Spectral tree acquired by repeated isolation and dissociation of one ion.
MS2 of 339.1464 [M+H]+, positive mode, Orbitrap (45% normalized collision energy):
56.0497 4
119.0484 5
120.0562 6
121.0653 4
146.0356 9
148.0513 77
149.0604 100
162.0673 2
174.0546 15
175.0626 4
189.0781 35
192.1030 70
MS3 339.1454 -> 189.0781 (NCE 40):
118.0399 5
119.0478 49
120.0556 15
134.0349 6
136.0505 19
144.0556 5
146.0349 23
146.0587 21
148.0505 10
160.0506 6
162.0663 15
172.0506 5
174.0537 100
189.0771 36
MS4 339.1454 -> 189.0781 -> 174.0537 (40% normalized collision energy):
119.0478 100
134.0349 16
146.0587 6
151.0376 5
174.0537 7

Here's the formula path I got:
C18H19N4O3+ -(C9H10O2)-> C9H9N4O+ -(CH3)-> C8H6N4O+
formula	C18H18N4O3
smiles	CCN(Cc1ccc2c(c1)OCCO2)C(=O)c1cnc2nc[nH]c2c1
